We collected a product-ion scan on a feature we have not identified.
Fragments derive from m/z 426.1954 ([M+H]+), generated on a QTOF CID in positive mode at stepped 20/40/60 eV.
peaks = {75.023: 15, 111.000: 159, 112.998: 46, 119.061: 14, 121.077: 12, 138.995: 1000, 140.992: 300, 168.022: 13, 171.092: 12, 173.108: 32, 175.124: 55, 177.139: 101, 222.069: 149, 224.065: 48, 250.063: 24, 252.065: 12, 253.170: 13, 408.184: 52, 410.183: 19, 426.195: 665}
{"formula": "C24H28ClN3O2", "smiles": "C1CCCN(c2ccccc2NC(=O)C2CCN(C(=O)c3ccc(Cl)cc3)CC2)C1"}
